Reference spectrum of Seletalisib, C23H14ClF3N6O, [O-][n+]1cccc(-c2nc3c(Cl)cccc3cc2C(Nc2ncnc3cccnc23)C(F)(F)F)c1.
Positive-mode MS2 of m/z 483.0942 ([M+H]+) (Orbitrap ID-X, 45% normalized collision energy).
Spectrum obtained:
443.0814[8] (C23H13ClFN6O+),406.0730[11],395.0807[27] (C22H12ClN6+),320.0323[25],319.0244[33] (C16H7ClF3N2+),300.0259[7],282.0340[6],277.0408[5],269.0276[37],266.0479[100] (C15H9ClN3+),251.0369[9] (C15H8ClN2+),147.0664[44] (C7H7N4+)
